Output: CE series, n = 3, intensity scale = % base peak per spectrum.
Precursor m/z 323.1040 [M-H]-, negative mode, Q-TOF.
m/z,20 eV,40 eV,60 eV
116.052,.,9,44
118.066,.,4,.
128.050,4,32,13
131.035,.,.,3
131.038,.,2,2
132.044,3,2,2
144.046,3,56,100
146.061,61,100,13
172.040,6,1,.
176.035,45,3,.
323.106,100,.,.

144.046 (C9H6NO-) becomes the base peak at high energy, while 323.106 (C18H15N2O4-) holds that role at low energy.
Determine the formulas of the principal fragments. 176.035 C9H6NO3-, 146.061 C9H8NO-, 144.046 C9H6NO-, 128.050 C9H6N-, 116.052 C8H6N-
Assigned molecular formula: C18H16N2O4
Structural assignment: O=C1CC(C(=O)NCc2ccc(C(=O)O)cc2)c2ccccc2N1
Annotated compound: 4-{[(2-oxo-1,2,3,4-tetrahydroquinolin-4-yl)formamido]methyl}benzoic acid
